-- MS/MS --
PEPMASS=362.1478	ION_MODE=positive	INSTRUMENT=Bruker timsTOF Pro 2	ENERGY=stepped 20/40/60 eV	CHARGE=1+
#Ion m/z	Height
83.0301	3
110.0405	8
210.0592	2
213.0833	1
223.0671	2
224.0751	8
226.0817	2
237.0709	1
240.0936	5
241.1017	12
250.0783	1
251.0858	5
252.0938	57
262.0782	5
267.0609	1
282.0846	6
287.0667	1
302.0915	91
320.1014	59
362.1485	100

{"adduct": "[M+H]+", "formula": "C19H18F3N3O", "smiles": "Cc1cccc(-c2nc3cc(F)ccc3n2C(C)C)c1NC(=O)C(F)F"}
